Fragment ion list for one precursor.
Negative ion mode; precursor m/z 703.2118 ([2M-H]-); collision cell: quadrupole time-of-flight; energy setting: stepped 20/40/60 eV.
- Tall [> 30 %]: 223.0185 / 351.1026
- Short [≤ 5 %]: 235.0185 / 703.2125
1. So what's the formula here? C16H20N2O5S
2. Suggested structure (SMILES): CC(C)CC(CNS(=O)(=O)c1ccc2[nH]c(=O)ccc2c1)C(=O)O
